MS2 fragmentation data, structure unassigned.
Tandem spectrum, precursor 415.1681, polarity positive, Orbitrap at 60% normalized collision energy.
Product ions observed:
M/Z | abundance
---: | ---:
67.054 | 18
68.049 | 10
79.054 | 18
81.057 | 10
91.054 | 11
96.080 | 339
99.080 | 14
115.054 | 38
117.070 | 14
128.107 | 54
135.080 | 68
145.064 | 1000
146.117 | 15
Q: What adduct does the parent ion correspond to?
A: [M+H]+
Q: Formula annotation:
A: C22H26N2O4S
Q: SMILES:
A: COCC1(O)CCN(C(=O)c2ccsc2NC(=O)c2ccc3c(c2)CCC3)CC1
